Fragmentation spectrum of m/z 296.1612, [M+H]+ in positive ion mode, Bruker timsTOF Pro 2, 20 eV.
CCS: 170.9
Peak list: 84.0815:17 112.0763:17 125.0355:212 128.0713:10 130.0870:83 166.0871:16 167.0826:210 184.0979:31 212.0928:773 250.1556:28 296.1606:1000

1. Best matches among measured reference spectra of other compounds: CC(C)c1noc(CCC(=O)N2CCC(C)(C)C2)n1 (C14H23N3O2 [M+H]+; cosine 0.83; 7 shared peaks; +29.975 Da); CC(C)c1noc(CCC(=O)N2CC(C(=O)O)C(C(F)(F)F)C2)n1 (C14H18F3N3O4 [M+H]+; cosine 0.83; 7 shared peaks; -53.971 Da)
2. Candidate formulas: C7H18F5N7 (-1.6 ppm), C14H21N3O4 (+2.4 ppm), C12H26FN3S2 (-4.4 ppm), C14H22ClN5 (-8.3 ppm); 20 CHNOPSFCl formulas within 10 ppm
3. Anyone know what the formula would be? C14H21N3O4
4. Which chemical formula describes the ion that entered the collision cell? C14H22N3O4+
5. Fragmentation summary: 184.0979 C9H14NO3+; 167.0826 C8H11N2O2+; 130.0870 C6H12NO2+; 125.0355 C5H5N2O2+
6. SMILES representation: CC(C)c1noc(CCC(=O)N2CCC(C)(C(=O)O)C2)n1
